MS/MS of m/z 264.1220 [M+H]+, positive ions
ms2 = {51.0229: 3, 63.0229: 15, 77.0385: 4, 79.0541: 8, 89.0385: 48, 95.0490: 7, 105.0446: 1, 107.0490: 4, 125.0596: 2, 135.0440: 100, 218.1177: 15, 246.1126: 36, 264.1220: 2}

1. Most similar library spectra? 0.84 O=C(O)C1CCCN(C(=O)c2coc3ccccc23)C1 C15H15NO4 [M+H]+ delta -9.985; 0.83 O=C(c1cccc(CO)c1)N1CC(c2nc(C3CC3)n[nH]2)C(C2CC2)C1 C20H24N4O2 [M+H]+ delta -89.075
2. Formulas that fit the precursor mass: C9H17F4NO3 (+1.0 ppm), C7H14FN7O3 (+1.9 ppm), C14H17NO4 (-3.9 ppm); 8 CHNOPSFCl formulas within 5 ppm
3. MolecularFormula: C14H17NO4
4. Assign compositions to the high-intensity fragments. 246.1126 C14H16NO3+; 135.0440 C8H7O2+; 89.0385 C7H5+
5. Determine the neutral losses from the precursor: H2O (water) to 246.1126
6. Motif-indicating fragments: 77.0385 = phenyl
7. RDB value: 7
8. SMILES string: O=C(NCC1(C(=O)O)CCC1)c1ccc(CO)cc1
9. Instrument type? Orbitrap ID-X, MSn scans merged into one pseudo-MS2
10. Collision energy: NCE 15/20/40/60 merged
